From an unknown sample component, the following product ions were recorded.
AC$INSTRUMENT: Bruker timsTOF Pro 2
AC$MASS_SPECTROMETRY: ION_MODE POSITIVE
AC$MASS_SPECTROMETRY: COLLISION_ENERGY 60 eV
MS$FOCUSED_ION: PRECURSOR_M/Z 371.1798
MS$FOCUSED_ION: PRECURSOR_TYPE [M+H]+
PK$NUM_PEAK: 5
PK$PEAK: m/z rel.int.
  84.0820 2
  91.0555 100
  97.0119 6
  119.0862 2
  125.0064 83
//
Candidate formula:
C21H26N2O2S
In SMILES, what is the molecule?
CCC(C(=O)N1CCC(NC(=O)c2ccc(C)s2)CC1)c1ccccc1
